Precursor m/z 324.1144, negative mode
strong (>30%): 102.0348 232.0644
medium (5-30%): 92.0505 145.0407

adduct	[M-H]-
neutral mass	325.1215
formula	C21H15N3O
precursor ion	C21H14N3O-
fragments	232.0644 C15H8N2O-; 145.0407 C8H5N2O-; 102.0348 C7H4N-; 92.0505 C6H6N-
smiles	N#Cc1ccc(C=Nc2ccccc2C(=O)Nc2ccccc2)cc1
instrument	Orbitrap ID-X
collision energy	NCE 60%
